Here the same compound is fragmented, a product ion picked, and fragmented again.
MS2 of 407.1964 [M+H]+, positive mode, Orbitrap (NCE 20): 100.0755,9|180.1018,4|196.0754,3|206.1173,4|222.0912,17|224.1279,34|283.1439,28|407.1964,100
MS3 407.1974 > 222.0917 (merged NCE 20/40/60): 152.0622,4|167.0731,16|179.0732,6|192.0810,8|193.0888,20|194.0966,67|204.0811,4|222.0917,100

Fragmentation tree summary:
C24H27N2O4+ -(C9H15NO3)-> C15H12NO+
Formula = C24H26N2O4
Class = Indoles and derivatives / Carbazoles
Smiles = COc1ccccc1OCCNCC(O)COc1cccc2[nH]c3ccccc3c12
Name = carvedilol
